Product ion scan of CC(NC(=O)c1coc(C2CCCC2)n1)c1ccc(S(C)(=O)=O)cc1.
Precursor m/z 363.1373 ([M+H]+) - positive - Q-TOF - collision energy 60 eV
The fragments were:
mz_values = { 68.0137, 69.0700, 70.0288, 77.0386, 78.0464, 79.0541, 80.0496, 81.0698, 91.0544, 93.0700, 96.0080, 103.0545, 108.0811, 121.0650, 136.0761, 164.0707 };
intensity_values = { 3, 11, 4, 62, 4, 16, 8, 38, 48, 30, 32, 59, 5, 100, 61, 61 };
